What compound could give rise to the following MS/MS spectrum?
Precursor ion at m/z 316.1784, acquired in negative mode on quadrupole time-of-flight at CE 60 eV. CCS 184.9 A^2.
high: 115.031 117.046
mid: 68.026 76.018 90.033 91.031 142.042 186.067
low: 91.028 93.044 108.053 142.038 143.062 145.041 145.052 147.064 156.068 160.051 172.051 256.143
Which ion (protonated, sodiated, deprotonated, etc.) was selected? [M-H]-. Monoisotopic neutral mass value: 317.1852. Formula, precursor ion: C16H22N5O2-. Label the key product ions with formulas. 117.046 C7H5N2-, 115.031 C7H3N2-, 91.031 C5H3N2-, 90.033 C6H4N-, 76.018 C5H2N-, 68.026 C2H2N3-. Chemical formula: C16H23N5O2. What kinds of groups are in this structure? amide; alcohol; pyridine. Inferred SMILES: CC(C)(C)CCC(CO)NC(=O)c1cncc(-n2ccnn2)c1.
